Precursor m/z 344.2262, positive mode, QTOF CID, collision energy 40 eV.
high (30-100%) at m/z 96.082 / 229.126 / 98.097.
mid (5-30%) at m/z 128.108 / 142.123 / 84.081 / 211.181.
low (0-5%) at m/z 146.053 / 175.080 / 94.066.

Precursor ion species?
[M+H]+
Formula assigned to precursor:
C16H28F2N5O+
For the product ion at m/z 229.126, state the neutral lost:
C6H13NO
So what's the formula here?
C16H27F2N5O
RDBE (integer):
5
Record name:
4-[(1-{[1-(2,2-difluoroethyl)-1H-1,2,4-triazol-5-yl]methyl}pyrrolidin-2-yl)methyl]-2,6-dimethylmorpholine
Output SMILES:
CC1CN(CC2CCCN2Cc2ncnn2CC(F)F)CC(C)O1
